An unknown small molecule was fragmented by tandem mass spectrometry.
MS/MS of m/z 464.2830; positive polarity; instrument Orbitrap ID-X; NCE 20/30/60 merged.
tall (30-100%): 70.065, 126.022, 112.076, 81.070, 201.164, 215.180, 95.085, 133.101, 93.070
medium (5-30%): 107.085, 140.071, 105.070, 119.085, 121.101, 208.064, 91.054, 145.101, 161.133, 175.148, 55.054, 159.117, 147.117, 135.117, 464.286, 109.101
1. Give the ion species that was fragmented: [M+H-2H2O]+
2. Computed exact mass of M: 499.2968
3. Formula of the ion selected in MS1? C26H42NO4S+
4. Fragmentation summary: 201.164 C15H21+; 126.022 C2H8NO3S+; 112.076 C6H10NO+; 81.070 C6H9+; 70.065 C4H8N+
5. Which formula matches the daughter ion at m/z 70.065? C4H8N+
6. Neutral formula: C26H45NO6S
7. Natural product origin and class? Terpenoids > Steroids
8. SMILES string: C1CC2C(C(O)CC3CC(O)CCC32C)C2CCC(C(C)CCC(=O)NCCS(=O)(=O)O)C12C
